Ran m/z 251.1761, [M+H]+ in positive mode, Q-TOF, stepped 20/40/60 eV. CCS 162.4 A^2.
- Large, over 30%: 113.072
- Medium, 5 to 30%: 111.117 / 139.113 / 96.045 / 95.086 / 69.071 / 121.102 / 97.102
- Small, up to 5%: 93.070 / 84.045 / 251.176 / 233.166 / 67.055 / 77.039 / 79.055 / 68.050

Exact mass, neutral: 250.1681
Which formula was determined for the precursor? C14H23N2O2+
For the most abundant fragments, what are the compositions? 139.113 C9H15O+, 113.072 C5H9N2O+, 111.117 C8H15+, 96.045 C5H6NO+, 95.086 C7H11+
What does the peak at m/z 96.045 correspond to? C5H6NO+
What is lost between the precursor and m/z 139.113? C5H8N2O
What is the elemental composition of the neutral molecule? C14H22N2O2
RDBE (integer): 5
What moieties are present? amide
Best-matching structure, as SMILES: o1cc(C)c(CNC(=O)CC2CCCCC2C)n1
Structure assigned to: N-[(4-methyl-1,2-oxazol-3-yl)methyl]-2-(2-methylcyclohexyl)acetamide
